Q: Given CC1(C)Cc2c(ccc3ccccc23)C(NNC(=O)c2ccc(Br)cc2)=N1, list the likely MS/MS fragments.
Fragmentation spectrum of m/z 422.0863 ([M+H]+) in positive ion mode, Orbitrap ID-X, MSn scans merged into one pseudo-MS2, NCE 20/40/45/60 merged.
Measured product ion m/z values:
422.0858:257 196.9707:331 182.9551:381 182.9438:999 179.0853:141 172.9596:174 76.0306:312 75.0228:133
